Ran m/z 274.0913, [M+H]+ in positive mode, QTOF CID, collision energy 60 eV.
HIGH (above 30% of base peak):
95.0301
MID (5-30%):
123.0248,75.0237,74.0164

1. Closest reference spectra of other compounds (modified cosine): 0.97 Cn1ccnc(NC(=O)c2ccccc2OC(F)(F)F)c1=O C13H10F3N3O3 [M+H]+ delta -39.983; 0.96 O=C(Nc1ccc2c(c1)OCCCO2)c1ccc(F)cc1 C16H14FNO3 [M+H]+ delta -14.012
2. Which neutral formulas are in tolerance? C12H16FNO3S (+1.9 ppm), C11H15NO7 (-3.0 ppm), C6H17FN5O2PS (+5.7 ppm), C15H15NO2S (+6.1 ppm), C10H16ClN5S (+9.3 ppm); 25 CHNOPSFCl formulas within 10 ppm
3. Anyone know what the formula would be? C12H16FNO3S
4. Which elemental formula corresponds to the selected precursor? C12H17FNO3S+
5. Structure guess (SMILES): CC(C)(CNC(=O)c1cccc(F)c1)S(C)(=O)=O
